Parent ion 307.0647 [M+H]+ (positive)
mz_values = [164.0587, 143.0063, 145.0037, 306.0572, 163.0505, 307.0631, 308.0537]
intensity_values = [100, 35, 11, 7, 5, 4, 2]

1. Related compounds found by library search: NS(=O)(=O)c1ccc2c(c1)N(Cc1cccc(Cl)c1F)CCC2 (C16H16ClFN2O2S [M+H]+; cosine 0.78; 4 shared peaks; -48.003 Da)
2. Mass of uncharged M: 306.0571
3. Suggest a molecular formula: C15H12ClFN2O2
4. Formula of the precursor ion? C15H13ClFN2O2+
5. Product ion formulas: 306.0572 C15H12ClFN2O2+, 164.0587 C8H8N2O2+, 163.0505 C8H7N2O2+, 143.0063 C7H5ClF+
6. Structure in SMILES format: c1(CNc2ccc3c(c2)OCC(=O)N3)ccc(F)c(Cl)c1
7. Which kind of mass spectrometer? Bruker timsTOF Pro 2
8. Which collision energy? 20 eV
9. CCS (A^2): 172.1
